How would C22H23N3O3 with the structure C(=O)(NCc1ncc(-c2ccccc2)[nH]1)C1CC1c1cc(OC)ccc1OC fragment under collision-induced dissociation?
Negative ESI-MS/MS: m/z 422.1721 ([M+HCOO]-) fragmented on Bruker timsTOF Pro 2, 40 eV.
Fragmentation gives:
143.0635 (3) C9H7N2-
148.0519 (10) C7H6N3O-
158.0619 (6) C10H8NO-
173.0474 (12)
177.0886 (4)
205.0741 (3) C11H11NO3-
220.0975 (100) C12H14NO3-
361.1420 (13)
